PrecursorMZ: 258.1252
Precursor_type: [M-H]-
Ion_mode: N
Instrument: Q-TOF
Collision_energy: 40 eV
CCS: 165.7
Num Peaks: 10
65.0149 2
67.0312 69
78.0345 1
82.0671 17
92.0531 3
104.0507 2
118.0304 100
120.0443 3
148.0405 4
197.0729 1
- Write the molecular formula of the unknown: C14H17N3O2
- Write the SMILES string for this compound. CC(C)n1nccc1C(=O)Nc1ccc(CO)cc1
